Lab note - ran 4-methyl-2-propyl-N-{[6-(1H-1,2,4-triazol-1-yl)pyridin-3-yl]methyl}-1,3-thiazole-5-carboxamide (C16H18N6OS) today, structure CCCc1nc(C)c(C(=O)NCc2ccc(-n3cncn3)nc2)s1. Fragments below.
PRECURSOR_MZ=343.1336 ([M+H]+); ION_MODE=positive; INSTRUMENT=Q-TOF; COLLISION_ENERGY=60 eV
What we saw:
113.030 | 100% = C5H7NS+; 132.056 | 98%; 105.045 | 67% = C6H5N2+; 78.035 | 56% = C5H4N+; 140.053 | 40% = C7H10NS+; 168.049 | 12% = C8H10NOS+; 159.068 | 12% = C8H7N4+; 142.069 | 12% = C7H12NS+
CCS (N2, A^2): 194.4
